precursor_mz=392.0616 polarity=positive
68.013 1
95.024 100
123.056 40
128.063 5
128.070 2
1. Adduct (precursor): [M+H]+
2. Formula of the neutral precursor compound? C17H18BrN3O3
3. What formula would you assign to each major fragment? 128.063 C10H8+; 123.056 C6H7N2O+; 95.024 C4H3N2O+
4. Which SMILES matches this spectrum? CCn1cc(C(=O)N2CC(C(=O)O)C(c3ccc(Br)cc3)C2)cn1
5. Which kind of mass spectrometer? Bruker timsTOF Pro 2
6. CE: 60 eV
7. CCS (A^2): 189.1
